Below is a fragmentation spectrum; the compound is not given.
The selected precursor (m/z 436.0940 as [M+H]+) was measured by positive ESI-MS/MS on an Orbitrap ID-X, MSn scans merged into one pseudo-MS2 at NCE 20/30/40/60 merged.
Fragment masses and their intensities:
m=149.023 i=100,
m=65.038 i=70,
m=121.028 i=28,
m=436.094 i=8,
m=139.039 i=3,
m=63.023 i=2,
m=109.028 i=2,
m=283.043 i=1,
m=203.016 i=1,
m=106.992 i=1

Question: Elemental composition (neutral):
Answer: C20H16F3N3O3S
Question: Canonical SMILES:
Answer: O=C(c1ccc2c(c1)OCO2)N1CCN(c2nc3c(C(F)(F)F)cccc3s2)CC1
